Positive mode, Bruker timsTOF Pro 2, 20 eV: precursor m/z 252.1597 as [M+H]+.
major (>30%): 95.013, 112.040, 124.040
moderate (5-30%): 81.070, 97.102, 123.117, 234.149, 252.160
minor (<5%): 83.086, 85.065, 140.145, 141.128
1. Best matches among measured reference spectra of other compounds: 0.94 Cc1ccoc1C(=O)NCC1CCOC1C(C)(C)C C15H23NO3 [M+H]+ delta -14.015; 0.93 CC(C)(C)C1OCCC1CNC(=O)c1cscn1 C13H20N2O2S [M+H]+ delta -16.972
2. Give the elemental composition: C14H21NO3
3. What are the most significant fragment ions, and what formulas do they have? 234.149 C14H20NO2+, 141.128 C9H17O+, 124.040 C6H6NO2+, 123.117 C9H15+, 112.040 C5H6NO2+, 97.102 C7H13+, 95.013 C5H3O2+, 81.070 C6H9+
4. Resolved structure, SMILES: CC(C)(C)C1OCCC1CNC(=O)c1ccco1
